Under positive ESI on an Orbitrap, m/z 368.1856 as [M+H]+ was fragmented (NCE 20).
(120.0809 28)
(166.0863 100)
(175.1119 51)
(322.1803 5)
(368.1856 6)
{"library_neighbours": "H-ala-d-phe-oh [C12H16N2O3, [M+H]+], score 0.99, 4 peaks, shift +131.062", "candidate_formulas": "C22H25NO4 (-0.1 ppm), C13H27FN5O4P (-0.4 ppm), C15H31ClN3O3P (-2.3 ppm), C17H28F3NO2S (-2.6 ppm), C15H27F6NS (+4.0 ppm); 26 CHNOPSFCl formulas within 5 ppm", "formula": "C22H25NO4", "fragments": "322.1803 C21H24NO2+; 175.1119 C12H15O+; 166.0863 C9H12NO2+; 120.0809 C8H10N+", "class": "Carboxylic acids and derivatives", "groups": "carboxylic acid, amide, benzene ring", "smiles": "O1c2ccc(CC(=O)NC(Cc3ccccc3)C(=O)O)cc2CCC1(C)C"}
